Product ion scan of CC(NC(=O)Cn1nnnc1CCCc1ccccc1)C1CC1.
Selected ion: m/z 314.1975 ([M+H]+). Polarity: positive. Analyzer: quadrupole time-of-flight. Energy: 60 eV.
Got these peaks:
67.054:3,69.070:9,77.038:5,79.054:6,82.065:5,84.081:11,91.055:56,103.055:5,105.070:8,115.055:8,117.058:8,117.070:10,127.055:40,128.063:100,129.070:84,143.074:6,144.081:8,146.097:17,158.097:3
